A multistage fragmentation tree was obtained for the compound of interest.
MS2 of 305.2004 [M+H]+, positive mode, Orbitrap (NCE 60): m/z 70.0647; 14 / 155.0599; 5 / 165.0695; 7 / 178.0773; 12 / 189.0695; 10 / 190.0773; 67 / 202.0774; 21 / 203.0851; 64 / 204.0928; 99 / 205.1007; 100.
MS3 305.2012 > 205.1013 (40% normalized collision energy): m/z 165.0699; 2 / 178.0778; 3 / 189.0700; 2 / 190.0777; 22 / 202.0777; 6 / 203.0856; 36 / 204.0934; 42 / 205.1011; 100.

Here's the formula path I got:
C21H25N2+ -(C5H12N2)-> C16H13+
FORMULA: C21H24N2
SMILES: CN1CCN(CC2c3ccccc3C=Cc3ccccc32)CC1
